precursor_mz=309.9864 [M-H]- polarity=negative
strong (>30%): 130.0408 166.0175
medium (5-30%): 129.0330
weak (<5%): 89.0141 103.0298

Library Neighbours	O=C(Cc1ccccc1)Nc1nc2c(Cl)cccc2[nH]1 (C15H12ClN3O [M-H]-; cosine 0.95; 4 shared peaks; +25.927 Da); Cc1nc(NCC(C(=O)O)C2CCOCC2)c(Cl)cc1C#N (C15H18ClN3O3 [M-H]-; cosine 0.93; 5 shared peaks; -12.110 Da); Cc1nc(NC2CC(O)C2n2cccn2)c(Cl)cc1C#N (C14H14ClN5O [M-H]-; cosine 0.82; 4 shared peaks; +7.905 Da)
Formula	C11H6ClN3O6
Name	Lodoxamide
Smiles	N#Cc1cc(NC(=O)C(=O)O)c(Cl)c(NC(=O)C(=O)O)c1
Instrument	Orbitrap ID-X
Collision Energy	60% (normalized)
